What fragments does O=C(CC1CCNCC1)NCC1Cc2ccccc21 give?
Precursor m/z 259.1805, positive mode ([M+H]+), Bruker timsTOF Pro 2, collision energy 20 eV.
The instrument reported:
| Ion m/z | I(rel) (%) | ion |
| :-: | :-: | :-: |
| 82.066 | 15 | C5H8N+ |
| 83.050 | 3 | C5H7O+ |
| 117.070 | 6 | C9H9+ |
| 126.092 | 100 | C7H12NO+ |
| 134.097 | 11 | C9H12N+ |
| 242.155 | 5 | C16H20NO+ |
| 259.181 | 51 | C16H23N2O+ |
